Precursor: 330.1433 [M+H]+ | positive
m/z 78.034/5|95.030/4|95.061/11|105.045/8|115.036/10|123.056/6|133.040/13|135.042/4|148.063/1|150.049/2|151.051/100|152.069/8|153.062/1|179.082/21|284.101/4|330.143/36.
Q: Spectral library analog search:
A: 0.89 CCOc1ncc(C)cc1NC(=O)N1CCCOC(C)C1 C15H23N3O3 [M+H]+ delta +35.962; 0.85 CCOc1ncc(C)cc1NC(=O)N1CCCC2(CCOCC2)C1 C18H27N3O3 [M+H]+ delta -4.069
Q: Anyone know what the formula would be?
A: C15H18F3N3O2
Q: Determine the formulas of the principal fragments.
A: 179.082 C9H11N2O2+; 152.069 C6H9F3N+; 151.051 C7H7N2O2+; 123.056 C6H7N2O+; 115.036 C6H5F2+; 105.045 C6H5N2+; 95.061 C5H7N2+; 78.034 C5H4N+
Q: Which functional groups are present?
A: urea; pyridine; piperidine; pyrrolidine; trifluoromethyl
Q: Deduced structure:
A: CCOc1ncc(C)cc1NC(=O)N1CC2C(C1)C2C(F)(F)F
Q: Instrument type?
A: Bruker timsTOF Pro 2
Q: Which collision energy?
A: stepped 20/40/60 eV
Q: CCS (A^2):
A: 179.8
